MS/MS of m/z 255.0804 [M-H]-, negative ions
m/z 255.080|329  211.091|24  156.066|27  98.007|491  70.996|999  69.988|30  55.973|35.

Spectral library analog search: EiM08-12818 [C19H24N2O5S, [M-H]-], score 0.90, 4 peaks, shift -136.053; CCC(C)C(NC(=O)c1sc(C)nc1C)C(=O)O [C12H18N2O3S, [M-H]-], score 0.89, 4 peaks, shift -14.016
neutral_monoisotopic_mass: 256.0882
Possible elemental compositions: C12H9FN6 (+1.6 ppm), C11H16N2O3S (-1.9 ppm), C11H13F5O (-3.8 ppm), C11H19ClF2S (+5.0 ppm); 14 CHNOPSFCl formulas within 5 ppm
What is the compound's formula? C11H16N2O3S
Fragment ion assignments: 98.007 C4H4NS-
What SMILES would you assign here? Cc1ncsc1C(=O)NC(C(=O)O)C(C)(C)C
Instrument: Orbitrap ID-X, MSn scans merged into one pseudo-MS2
Collision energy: merged NCE 20/30/40/60
